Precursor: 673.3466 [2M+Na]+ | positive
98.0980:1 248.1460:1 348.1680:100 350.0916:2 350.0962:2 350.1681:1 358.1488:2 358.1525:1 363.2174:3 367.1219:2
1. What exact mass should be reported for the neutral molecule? 325.1790
2. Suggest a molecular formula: C19H23N3O2
3. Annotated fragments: 348.1680 C19H23N3NaO2+
4. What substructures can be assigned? amide; benzene ring; piperidine
5. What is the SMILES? Cc1noc(C2CCN(C(=O)C3CCCc4ccccc43)CC2)n1
6. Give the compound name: 4-(3-methyl-1,2,4-oxadiazol-5-yl)-1-(1,2,3,4-tetrahydronaphthalene-1-carbonyl)piperidine
7. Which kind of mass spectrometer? Bruker timsTOF Pro 2
8. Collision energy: 40 eV
9. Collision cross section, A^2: 260.2
